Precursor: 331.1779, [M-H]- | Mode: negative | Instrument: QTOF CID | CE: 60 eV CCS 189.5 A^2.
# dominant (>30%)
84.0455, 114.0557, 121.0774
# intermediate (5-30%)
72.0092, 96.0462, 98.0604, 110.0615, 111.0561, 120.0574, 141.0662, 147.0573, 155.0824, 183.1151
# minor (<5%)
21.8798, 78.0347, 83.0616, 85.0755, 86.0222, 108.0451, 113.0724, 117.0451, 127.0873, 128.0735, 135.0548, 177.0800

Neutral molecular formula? C17H24N4O3
Structure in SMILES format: Cc1ccc(NC(=O)N2CCN(C(=O)C3CCCO3)CC2)c(C)n1
